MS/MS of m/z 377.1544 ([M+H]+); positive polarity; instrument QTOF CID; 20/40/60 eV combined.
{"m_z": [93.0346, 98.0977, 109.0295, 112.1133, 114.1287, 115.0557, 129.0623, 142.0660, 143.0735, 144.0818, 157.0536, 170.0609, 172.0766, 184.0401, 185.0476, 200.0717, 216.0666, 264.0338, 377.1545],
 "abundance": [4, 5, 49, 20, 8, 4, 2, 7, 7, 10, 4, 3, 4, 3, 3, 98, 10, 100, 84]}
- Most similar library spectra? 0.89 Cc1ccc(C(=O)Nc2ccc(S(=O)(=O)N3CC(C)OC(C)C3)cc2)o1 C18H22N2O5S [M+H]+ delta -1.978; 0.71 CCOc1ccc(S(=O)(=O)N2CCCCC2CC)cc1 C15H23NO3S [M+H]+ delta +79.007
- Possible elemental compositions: C16H22F6O3 (-0.5 ppm), C27H20O2 (+2.1 ppm), C17H21FN6OS (-2.8 ppm), C19H24N2O4S (+3.8 ppm), C13H21FN6O6 (-9.4 ppm); 111 CHNOPSFCl formulas within 10 ppm
- What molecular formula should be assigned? C19H24N2O4S
- Determine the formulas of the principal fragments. 264.0338 C12H10NO4S+; 200.0717 C12H10NO2+; 144.0818 C10H10N+; 112.1133 C7H14N+; 109.0295 C6H5O2+
- How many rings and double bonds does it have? 9
- Connectivity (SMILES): Cc1ccoc1C(=O)Nc1ccc(S(=O)(=O)N2CC(C)CC(C)C2)cc1
